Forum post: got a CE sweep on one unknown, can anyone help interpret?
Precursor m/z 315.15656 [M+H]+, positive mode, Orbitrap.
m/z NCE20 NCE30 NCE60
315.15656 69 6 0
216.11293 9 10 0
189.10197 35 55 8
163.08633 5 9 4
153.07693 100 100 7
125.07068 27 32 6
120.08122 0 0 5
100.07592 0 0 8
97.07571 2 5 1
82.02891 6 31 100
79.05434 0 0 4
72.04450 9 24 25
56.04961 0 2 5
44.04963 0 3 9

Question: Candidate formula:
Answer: C15H18N6O2
Question: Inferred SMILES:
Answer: Cc1nn(CCNC(=O)c2cn(C)nn2)c(C)c1-c1ccco1
